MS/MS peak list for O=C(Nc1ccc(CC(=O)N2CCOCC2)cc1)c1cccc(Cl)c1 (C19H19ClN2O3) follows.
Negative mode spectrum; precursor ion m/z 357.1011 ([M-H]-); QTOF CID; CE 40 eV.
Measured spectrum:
| m/z | rel. int. | ion |
|---|---|---|
| 158.0247 | 100 | C9H4NO2- |
| 132.0458 | 94 | C8H6NO- |
| 357.1013 | 62 | C19H18ClN2O3- |
| 243.0468 | 51 |  |
| 111.0018 | 6 | C6H4Cl- |
| 245.0908 | 6 | C13H13N2O3- |
| 245.0969 | 2 |  |
Ion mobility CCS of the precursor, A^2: 192.2
